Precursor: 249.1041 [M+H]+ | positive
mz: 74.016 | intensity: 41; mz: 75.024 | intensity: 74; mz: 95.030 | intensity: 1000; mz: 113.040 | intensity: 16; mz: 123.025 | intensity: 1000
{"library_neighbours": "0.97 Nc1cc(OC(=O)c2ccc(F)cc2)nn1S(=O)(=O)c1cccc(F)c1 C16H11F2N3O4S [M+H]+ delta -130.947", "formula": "C13H13FN2O2", "fragments": "123.025 C7H4FO+; 95.030 C6H4F+; 74.016 C6H2+", "groups": "amide, benzene ring, aryl fluoride", "smiles": "Cc1cc(CN(C)C(=O)c2cccc(F)c2)no1", "name": "3-fluoro-N-methyl-N-[(5-methyl-1,2-oxazol-3-yl)methyl]benzamide", "instrument": "Bruker timsTOF Pro 2", "collision_energy": "40 eV", "ccs": "152.7"}
